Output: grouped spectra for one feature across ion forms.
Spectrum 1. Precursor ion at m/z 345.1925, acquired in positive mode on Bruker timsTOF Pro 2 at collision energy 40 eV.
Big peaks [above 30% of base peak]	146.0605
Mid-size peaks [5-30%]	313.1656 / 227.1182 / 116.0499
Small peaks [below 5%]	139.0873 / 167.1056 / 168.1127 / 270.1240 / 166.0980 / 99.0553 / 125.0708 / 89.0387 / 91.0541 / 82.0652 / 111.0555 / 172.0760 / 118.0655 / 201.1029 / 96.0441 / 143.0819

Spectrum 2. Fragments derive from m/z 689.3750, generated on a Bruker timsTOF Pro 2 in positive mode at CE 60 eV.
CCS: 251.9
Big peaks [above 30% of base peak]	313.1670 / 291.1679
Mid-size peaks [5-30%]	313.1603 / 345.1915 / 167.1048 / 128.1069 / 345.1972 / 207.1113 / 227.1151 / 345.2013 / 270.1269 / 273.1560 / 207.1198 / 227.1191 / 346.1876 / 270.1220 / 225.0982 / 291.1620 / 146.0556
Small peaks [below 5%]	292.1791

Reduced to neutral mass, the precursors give 344.1852 from 345.1925 as [M+H]+; 344.1839 from 689.3750 as [2M+H]+.
{"formula": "C18H24N4O3", "fragments": "from the [M+H]+ precursor, 313.1656 C17H21N4O2+; 227.1182 C14H15N2O+; 146.0605 C9H8NO+; 139.0873 C7H11N2O+; 116.0499 C8H6N+", "smiles": "COCCN1C(=O)NC2CN(Cc3ccc(C#N)c(OC)c3)CCC21"}
